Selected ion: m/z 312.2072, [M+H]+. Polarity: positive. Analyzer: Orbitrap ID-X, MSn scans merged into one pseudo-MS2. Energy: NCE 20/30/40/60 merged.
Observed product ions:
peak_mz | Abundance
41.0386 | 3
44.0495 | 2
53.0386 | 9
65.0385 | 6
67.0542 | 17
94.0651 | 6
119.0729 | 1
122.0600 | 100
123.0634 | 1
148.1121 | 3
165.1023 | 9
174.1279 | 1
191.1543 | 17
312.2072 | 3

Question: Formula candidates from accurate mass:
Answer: C19H25N3O (+0.5 ppm), C16H26FN3O2 (-3.2 ppm), C17H30NO2P (-4.8 ppm); 7 CHNOPSFCl formulas within 5 ppm
Question: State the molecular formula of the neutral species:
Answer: C19H25N3O
Question: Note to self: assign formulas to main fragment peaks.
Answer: 191.1543 C12H19N2+; 122.0600 C7H8NO+; 53.0386 C4H5+
Question: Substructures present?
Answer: amide; secondary amine; benzene ring; piperazine
Question: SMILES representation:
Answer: CCc1ccc(C2CN(C(=O)c3cc(C)[nH]c3C)CCN2)cc1
